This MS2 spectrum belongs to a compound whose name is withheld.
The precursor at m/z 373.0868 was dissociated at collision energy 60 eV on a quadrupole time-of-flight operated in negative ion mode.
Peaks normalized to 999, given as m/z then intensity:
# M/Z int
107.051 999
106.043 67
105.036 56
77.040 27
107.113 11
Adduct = [M-H]-
Precursor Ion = C18H17N2O5S-
Fragments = 107.051 C7H7O-, 106.043 C7H6O-, 105.036 C7H5O-
Formula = C18H18N2O5S
Smiles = Cc1ccc(OCCNS(=O)(=O)c2ccc3c(c2)C(=O)N(C)C3=O)cc1
Name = 2-methyl-N-[2-(4-methylphenoxy)ethyl]-1,3-dioxo-2,3-dihydro-1H-isoindole-5-sulfonamide
